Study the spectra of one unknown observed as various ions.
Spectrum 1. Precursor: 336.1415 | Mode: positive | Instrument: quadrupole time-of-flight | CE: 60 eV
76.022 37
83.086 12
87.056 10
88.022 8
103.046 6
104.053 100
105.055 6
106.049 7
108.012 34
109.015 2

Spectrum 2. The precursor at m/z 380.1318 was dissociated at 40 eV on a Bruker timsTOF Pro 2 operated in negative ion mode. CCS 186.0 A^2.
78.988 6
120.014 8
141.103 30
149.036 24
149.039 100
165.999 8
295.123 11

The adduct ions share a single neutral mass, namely 335.1342 from 336.1415 as [M+H]+; 335.1336 from 380.1318 as [M+HCOO]-.
Question: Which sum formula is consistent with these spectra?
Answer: C13H25N3O3S2
Question: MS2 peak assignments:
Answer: from the [M+HCOO]- precursor, 165.999 C4H8NO2S2-; 149.039 C4H9N2O2S-; 141.103 C7H13N2O-; 120.014 C3H6NO2S-
Question: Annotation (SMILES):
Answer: O=C(NCCS(=O)(=O)N1CCSCC1)NC1CCCCC1
